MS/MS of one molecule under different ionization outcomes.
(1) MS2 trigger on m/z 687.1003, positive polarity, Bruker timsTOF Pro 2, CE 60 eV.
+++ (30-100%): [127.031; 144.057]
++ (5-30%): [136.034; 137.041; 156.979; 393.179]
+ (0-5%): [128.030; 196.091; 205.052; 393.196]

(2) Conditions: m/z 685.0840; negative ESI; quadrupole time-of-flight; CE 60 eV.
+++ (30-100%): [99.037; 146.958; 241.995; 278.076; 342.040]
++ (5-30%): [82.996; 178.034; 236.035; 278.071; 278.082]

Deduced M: 343.0465 from 687.1003 as [2M+H]+; 343.0456 from 685.0840 as [2M-H]-.
FORMULA	C13H14FN3O3S2
FRAGMENTS	from the [2M+H]+ precursor, 144.057 C5H7FN3O+, 127.031 C5H4FN2O+
SMILES	C(=O)(NC1CC(C)S(=O)(=O)c2sccc21)c1n[nH]c(C)c1F
